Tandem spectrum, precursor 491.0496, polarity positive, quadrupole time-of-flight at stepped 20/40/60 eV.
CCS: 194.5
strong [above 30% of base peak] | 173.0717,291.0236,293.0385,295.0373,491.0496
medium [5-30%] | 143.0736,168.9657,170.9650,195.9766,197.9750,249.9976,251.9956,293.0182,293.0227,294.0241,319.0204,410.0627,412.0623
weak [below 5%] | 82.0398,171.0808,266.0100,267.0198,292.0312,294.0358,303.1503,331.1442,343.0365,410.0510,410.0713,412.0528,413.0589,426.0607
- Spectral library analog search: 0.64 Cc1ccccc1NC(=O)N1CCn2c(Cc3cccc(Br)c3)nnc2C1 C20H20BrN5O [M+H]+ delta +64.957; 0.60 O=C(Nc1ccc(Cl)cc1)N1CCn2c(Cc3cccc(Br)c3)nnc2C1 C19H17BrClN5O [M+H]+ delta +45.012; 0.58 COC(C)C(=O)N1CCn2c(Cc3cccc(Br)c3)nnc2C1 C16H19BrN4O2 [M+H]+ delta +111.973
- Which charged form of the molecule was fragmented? [M+H]+
- What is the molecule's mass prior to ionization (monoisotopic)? 490.0423
- State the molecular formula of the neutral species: C19H19BrN6O3S
- Which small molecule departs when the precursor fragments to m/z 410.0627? H3NO2S
- Enter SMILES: NS(=O)(=O)c1ccc(NC(=O)N2CCn3c(Cc4cccc(Br)c4)nnc3C2)cc1
